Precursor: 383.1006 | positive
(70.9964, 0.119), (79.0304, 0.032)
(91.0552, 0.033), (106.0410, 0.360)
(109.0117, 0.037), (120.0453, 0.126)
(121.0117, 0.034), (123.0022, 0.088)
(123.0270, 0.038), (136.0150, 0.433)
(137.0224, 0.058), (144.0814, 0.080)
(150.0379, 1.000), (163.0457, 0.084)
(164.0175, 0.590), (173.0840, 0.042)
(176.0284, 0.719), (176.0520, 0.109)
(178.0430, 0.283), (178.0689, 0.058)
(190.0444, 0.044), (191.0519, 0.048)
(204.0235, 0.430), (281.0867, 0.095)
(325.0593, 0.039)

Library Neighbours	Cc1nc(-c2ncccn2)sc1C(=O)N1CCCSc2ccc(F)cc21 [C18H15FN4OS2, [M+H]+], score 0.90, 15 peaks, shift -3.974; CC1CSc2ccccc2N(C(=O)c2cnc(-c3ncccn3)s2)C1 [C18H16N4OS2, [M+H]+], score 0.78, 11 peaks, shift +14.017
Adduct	[M+H]+
Formula	C19H18N4OS2
Precursor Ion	C19H19N4OS2+
Smiles	Cc1ccc2c(c1)SCCCN2C(=O)c1sc(-c2ncccn2)nc1C
Instrument	Bruker timsTOF Pro 2
Collision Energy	60 eV
Ccs	185.8
